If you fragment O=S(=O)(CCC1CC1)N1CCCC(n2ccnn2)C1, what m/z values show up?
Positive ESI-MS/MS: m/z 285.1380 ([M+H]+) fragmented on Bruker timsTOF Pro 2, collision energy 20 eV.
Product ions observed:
216.1058 999 C10H18NO2S+
84.0815 245 C5H10N+
148.0431 226 C5H10NO2S+
285.1384 97 C12H21N4O2S+
162.0590 90 C6H12NO2S+
130.0326 76 C5H8NOS+
152.1437 62
69.0704 37 C5H9+
